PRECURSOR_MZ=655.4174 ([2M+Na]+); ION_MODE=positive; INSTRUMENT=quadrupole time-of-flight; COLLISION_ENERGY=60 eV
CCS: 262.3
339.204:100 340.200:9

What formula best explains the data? C19H28N2O2.
